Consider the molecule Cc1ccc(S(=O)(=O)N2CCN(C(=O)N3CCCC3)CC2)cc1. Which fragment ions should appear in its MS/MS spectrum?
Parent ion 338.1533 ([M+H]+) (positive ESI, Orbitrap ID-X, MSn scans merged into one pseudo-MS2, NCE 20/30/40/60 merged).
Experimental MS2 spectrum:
98.0596;1000 <C5H8NO+>
55.0541;735 <C4H7+>
56.0130;543 <C2H2NO+>
338.1529;234 <C16H24N3O3S+>
241.1004;53 <C11H17N2O2S+>
85.0759;35 <C4H9N2+>
91.0540;32 <C7H7+>
119.0601;28 <C7H7N2+>
55.0178;24 <C3H3O+>
65.0385;24
70.0649;23 <C4H8N+>
